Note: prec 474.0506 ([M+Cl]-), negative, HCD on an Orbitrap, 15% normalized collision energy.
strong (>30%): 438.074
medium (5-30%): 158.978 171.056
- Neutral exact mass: 439.0814
- What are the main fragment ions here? 438.074 C19H15F3N3O4S-, 171.056 C10H7N2O-
- Determine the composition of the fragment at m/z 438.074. C19H15F3N3O4S-
- What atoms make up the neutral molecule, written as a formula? C19H16F3N3O4S
- Substructure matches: sulfonamide; benzene ring; trifluoromethyl
- Molecular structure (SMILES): O=c1ccc(-c2ccccc2)nn1CCNS(=O)(=O)c1ccc(OC(F)(F)F)cc1
